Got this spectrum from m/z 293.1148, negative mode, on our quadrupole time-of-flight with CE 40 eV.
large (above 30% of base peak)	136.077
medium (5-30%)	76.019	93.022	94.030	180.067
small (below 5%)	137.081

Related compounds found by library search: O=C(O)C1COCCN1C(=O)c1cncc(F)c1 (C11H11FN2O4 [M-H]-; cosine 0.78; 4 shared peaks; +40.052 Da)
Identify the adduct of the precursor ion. [M-H]-
Monoisotopic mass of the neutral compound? 294.1216
Which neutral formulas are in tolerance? C14H18N2O5 (+1.7 ppm), C12H20F2N2O2S (+2.5 ppm), C14H21ClF2O2 (+7.7 ppm); 30 CHNOPSFCl formulas within 10 ppm
Which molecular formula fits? C14H18N2O5
Which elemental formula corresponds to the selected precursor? C14H17N2O5-
Key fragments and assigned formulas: 136.077 C8H10NO-; 94.030 C5H4NO-; 93.022 C5H3NO-
Q: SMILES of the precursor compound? CC(C)Oc1ccc(C(=O)N2CCOCC2C(=O)O)cn1
